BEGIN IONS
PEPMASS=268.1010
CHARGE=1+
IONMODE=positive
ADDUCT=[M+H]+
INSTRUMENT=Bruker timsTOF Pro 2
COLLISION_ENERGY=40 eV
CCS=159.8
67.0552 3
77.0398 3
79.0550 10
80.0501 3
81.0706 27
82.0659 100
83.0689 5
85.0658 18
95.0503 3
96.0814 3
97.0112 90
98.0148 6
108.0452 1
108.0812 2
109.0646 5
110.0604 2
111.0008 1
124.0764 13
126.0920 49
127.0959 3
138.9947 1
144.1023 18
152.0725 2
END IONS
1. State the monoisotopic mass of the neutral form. 267.0929
2. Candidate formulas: C10H18FNO4S (-1.2 ppm), C13H17NO3S (+3.0 ppm), C8H18ClN5OS (+6.2 ppm), C5H13F4N5O3 (-6.5 ppm), C10H15F2NO5 (+7.1 ppm); 17 CHNOPSFCl formulas within 10 ppm
3. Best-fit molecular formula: C13H17NO3S
4. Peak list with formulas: 144.1023 C7H14NO2+, 126.0920 C7H12NO+, 124.0764 C7H10NO+, 97.0112 C5H5S+, 85.0658 C5H9O+, 82.0659 C5H8N+, 81.0706 C6H9+, 79.0550 C6H7+
5. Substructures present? carboxylic acid, amide, pyrrolidine, thiophene
6. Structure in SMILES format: O=C(O)CCC1CCN(C(=O)Cc2ccsc2)C1
